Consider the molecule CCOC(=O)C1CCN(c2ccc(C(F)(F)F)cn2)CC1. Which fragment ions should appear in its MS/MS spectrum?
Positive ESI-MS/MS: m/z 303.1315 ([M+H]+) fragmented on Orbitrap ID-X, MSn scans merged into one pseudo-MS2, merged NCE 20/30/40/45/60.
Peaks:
**moderate, 5–30 %** 146.0211 [C6H3F3N+]	68.9945 [CF3+]	227.0791 [C11H10F3N2+]	126.0149 [C6H2F2N+]	104.0130
**intense, > 30 %** 175.0477 [C7H6F3N2+]	164.0317	75.0040	303.1313 [C14H18F3N2O2+]	229.0948 [C11H12F3N2+]	201.0633 [C9H8F3N2+]	257.0895 [C12H12F3N2O+]
